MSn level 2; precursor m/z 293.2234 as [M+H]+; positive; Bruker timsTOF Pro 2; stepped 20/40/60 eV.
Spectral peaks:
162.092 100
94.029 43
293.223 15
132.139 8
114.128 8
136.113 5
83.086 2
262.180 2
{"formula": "C17H28N2O2", "fragments": "162.092 C10H12NO+; 132.139 C7H18NO+; 94.029 C5H4NO+", "rdbe": "5", "smiles": "CC(C)CC(CO)N(C)C(=O)c1cccn1C1CCCC1"}
